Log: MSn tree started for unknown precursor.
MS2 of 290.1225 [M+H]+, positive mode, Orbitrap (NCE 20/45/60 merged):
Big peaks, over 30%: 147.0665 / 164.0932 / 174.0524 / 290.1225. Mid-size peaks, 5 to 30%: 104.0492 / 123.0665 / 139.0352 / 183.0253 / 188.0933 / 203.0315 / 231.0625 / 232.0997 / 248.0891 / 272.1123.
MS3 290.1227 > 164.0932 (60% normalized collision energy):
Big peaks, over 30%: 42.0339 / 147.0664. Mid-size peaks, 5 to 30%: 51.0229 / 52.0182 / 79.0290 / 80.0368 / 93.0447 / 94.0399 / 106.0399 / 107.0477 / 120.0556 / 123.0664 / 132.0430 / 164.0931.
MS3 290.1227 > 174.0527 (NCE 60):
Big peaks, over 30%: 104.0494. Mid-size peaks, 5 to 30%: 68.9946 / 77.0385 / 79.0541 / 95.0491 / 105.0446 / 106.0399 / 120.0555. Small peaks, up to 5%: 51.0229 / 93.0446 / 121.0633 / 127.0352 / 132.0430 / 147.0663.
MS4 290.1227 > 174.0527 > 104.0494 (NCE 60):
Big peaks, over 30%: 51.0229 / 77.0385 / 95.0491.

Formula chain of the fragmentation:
C11H15F3N5O+ -(C4H5F3O)-> C7H10N5+
Formula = C11H14F3N5O
Smiles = N(c1nc(C)nc2c1cnn2C)C(CO)CC(F)(F)F
